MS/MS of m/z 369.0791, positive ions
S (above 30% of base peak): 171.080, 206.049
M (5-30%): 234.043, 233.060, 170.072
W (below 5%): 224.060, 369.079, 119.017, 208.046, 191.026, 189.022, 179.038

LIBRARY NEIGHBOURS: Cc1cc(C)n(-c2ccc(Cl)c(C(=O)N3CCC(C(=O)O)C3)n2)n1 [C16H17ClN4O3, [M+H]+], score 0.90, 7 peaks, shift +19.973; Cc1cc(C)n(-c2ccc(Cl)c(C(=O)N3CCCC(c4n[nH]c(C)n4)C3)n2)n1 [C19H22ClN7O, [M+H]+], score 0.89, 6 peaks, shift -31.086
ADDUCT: [M+H]+
FORMULA: C15H17ClN4O3S
FRAGMENTS: 234.043 C11H9ClN3O+, 233.060 C11H10ClN4+, 206.049 C10H9ClN3+, 170.072 C10H8N3+
SMILES: Cc1cc(C)n(-c2ccc(Cl)c(C(=O)NC3CCS(=O)(=O)C3)n2)n1
INSTRUMENT: Bruker timsTOF Pro 2
COLLISION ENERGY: 40 eV
CCS: 178.8
